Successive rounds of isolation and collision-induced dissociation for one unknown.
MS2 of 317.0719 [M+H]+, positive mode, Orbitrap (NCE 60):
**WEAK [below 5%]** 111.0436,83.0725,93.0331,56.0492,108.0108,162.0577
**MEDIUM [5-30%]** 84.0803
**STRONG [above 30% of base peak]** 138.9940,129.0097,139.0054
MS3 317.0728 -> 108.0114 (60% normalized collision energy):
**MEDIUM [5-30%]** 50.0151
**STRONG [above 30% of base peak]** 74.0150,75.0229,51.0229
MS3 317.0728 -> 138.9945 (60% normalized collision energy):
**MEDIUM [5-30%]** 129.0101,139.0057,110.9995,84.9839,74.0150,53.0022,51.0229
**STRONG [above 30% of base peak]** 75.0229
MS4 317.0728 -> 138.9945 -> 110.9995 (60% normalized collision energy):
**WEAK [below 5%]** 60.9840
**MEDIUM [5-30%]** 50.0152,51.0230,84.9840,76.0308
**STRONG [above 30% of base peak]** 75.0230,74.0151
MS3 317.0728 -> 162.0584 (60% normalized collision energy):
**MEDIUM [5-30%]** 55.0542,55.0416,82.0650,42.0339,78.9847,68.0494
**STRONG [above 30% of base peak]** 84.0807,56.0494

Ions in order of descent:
C13H18ClN2O3S+ -(C11H12ClNO)-> C2H6NO2S+
C13H18ClN2O3S+ -(C6H14N2O2S)-> C7H4ClO+ -(CO)-> C6H4Cl+
C13H18ClN2O3S+ -(C7H6ClNO)-> C6H12NO2S+
Q: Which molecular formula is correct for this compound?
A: C13H17ClN2O3S
Q: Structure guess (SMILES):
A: c1c(Cl)cccc1C(=O)NC1CCCN(S(C)(=O)=O)C1
